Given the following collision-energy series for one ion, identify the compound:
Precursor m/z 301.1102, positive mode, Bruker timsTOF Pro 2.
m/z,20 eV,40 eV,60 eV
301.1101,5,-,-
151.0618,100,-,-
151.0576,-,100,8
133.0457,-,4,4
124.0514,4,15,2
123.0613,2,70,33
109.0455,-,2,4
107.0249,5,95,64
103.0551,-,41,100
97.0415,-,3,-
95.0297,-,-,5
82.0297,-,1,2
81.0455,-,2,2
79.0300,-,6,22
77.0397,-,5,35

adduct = [M+H]+
fragments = 151.0618 C6H7N4O+; 151.0576 C9H8FO+; 123.0613 C8H8F+
formula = C15H13FN4O2
smiles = Cc1noc2ncnc(NC3CCOc4ccc(F)cc43)c12
name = N-(6-fluoro-3,4-dihydro-2H-1-benzopyran-4-yl)-3-methyl-[1,2]oxazolo[5,4-d]pyrimidin-4-amine
